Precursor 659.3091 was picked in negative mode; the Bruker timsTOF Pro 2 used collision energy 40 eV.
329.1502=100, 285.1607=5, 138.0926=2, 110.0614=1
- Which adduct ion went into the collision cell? [2M-H]-
- Based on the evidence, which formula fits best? C18H22N2O4
- Which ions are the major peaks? 329.1502 C18H21N2O4-, 285.1607 C17H21N2O2-
- Deduced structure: c1(C(=O)O)cccc(C(=O)N2CCN(C(=O)C3CC3)CC2(C)C)c1
